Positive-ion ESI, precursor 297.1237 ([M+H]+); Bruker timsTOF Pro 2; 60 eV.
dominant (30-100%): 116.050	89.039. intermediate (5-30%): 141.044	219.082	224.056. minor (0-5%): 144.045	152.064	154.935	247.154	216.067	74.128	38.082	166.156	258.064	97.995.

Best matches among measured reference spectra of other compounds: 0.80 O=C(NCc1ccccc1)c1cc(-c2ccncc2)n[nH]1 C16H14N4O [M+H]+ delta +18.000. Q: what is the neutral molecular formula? C17H16N2O3. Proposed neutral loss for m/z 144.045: C8H11NO2. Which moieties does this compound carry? amide; alcohol; methoxy; benzene ring; indole. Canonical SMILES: c1(CO)cc(NC(=O)c2cccc3cc[nH]c23)ccc1OC.
